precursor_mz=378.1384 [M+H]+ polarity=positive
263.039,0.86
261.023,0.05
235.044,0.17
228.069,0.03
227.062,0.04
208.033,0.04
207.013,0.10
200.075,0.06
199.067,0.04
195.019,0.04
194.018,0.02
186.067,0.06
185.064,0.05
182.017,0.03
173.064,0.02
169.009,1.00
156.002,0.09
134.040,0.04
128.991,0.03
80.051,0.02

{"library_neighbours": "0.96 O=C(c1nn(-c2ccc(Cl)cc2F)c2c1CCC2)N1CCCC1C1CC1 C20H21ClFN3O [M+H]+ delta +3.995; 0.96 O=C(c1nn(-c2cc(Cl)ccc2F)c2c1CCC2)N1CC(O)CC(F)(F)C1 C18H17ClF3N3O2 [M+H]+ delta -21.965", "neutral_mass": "377.1306", "formula": "C19H21ClFN3O2", "fragments": "263.039 C13H9ClFN2O+, 235.044 C12H9ClFN2+, 207.013 C10H5ClFN2+, 200.075 C12H9FN2+, 185.064 C12H8FN+", "groups": "amide; alcohol; benzene ring; pyrazole; aryl fluoride; aryl chloride", "smiles": "CC(C)(O)C1CN(C(=O)c2nn(-c3ccc(Cl)cc3F)c3c2CCC3)C1", "name": "2-{1-[1-(4-chloro-2-fluorophenyl)-1H,4H,5H,6H-cyclopenta[c]pyrazole-3-carbonyl]azetidin-3-yl}propan-2-ol", "instrument": "Bruker timsTOF Pro 2", "collision_energy": "60 eV", "ccs": "192.2"}
